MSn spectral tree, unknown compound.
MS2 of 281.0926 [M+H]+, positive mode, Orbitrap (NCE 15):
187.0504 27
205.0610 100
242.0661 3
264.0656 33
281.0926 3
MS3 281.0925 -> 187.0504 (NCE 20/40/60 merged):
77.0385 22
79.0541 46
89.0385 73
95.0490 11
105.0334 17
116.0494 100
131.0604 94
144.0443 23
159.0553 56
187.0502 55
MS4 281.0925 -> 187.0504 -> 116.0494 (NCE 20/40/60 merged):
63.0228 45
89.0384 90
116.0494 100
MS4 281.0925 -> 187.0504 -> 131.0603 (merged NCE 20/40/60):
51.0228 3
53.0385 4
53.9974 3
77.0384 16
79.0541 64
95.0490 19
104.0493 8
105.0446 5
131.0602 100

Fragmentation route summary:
C16H13N2O3+ -(C6H6O)-> C10H7N2O2+ -(C2HNO2)-> C8H6N+
C16H13N2O3+ -(C6H6O)-> C10H7N2O2+ -(C2O2)-> C8H7N2+
Q: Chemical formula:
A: C16H12N2O3
Q: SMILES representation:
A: c1ccc(Oc2oc(-c3ccccc3)nc2C(N)=O)cc1
